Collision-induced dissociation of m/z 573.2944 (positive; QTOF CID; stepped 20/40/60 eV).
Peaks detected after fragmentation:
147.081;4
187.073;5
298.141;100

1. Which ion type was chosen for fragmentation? [2M+Na]+
2. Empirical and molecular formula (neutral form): C16H21NO3
3. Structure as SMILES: Cc1cc(C)c(C(=O)N2CCCCC2C(=O)O)c(C)c1
